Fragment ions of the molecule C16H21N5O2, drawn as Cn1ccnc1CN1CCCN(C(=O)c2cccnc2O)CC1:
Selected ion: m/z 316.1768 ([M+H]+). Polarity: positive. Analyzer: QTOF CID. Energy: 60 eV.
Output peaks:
m/z 122.0241: 100; m/z 95.0606: 47; m/z 191.0818: 28; m/z 94.0289: 25; m/z 121.0403: 8; m/z 70.0653: 7; m/z 113.1077: 6; m/z 147.0556: 6; m/z 165.0668: 5; m/z 179.0826: 4; m/z 84.0813: 3; m/z 148.0397: 3
Collision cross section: 167.8
